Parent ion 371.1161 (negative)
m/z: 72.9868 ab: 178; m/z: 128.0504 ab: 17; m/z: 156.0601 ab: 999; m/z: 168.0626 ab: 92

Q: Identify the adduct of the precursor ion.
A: [M-H]-
Q: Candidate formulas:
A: C16H19F3N4OS (+0.6 ppm), C13H20F4N4O2S (-2.5 ppm), C13H23F2N2O6P (-7.5 ppm), C11H20N10OS2 (-7.8 ppm), C15H21FN4O4S (-9.1 ppm); 111 CHNOPSFCl formulas within 10 ppm
Q: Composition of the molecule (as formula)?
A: C16H19F3N4OS
Q: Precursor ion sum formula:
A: C16H18F3N4OS-
Q: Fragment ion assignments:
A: 168.0626 C9H8F2N-; 156.0601 C6H10N3S-
Q: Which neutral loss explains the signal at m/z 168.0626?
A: C7H10FN3OS
Q: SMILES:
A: CC(C)(C)c1nnc(NC(=O)NC(Cc2ccccc2)C(F)(F)F)s1
Q: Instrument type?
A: Bruker timsTOF Pro 2
Q: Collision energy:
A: 40 eV
Q: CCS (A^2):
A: 188.2
